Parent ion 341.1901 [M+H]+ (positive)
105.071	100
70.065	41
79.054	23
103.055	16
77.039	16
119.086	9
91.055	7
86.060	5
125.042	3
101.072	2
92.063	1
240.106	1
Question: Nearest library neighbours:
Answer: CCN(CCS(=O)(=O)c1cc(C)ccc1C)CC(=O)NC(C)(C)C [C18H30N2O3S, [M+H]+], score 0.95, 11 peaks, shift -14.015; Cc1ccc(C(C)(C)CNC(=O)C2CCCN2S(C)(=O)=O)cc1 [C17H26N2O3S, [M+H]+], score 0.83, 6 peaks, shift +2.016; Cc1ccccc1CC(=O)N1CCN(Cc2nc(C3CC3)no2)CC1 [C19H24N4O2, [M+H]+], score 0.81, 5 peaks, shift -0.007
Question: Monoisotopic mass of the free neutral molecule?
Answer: 340.1821
Question: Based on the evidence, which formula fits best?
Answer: C17H28N2O3S
Question: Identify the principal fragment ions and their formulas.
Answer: 105.071 C8H9+, 103.055 C8H7+, 91.055 C7H7+, 77.039 C6H5+, 70.065 C4H8N+
Question: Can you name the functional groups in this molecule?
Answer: amide; sulfone; tertiary amine; benzene ring
Question: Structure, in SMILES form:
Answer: Cc1ccc(C)c(S(=O)(=O)CCN(C)CC(=O)NC(C)(C)C)c1
Question: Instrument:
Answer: Bruker timsTOF Pro 2
Question: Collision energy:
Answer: 60 eV
Question: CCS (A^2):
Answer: 187.3
